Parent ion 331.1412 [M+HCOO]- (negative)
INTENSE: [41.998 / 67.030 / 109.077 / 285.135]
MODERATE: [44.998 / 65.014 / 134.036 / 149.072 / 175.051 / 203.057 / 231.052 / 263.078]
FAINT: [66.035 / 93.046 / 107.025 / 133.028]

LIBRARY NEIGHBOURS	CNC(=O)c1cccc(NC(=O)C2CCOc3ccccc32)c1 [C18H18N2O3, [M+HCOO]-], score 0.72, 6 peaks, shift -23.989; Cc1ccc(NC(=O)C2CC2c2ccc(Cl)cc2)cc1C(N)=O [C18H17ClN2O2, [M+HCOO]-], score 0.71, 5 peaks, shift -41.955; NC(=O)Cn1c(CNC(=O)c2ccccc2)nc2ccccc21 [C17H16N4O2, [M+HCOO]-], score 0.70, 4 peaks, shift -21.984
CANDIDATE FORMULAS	C15H18N4O2 (+0.1 ppm), C11H23FO7 (+0.8 ppm), C12H22ClF3N2 (+2.2 ppm), C10H19ClN8 (+3.1 ppm); 12 CHNOPSFCl formulas within 5 ppm
FORMULA	C15H18N4O2
NEUTRAL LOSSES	CH2O2 (formic acid from the adduct) to 285.135
DIAGNOSTIC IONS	41.998 = cyanate
SMILES	Cc1ccc(C(N)=O)cc1NC(=O)c1cnn(C(C)C)c1
INSTRUMENT	Orbitrap ID-X, MSn scans merged into one pseudo-MS2
COLLISION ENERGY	NCE 15/20/40/60 merged
